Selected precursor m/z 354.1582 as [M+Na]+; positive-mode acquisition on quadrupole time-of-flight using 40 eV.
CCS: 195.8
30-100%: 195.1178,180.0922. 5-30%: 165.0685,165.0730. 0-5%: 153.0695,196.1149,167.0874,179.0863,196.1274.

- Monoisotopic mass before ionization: 331.1685
- Formula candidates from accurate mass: C21H21N3O (+1.6 ppm), C12H28Cl2FN5 (-4.8 ppm), C17H27ClFNO2 (-7.4 ppm); 34 CHNOPSFCl formulas within 10 ppm
- Identify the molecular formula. C21H21N3O
- For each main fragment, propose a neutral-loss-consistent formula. 196.1149 C14H14N+; 195.1178 C15H15+
- What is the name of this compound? N-[(3,4-dimethylphenyl)(phenyl)methyl]-5-methylpyrazine-2-carboxamide
- Best-matching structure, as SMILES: Cc1cnc(C(=O)NC(c2ccccc2)c2ccc(C)c(C)c2)cn1
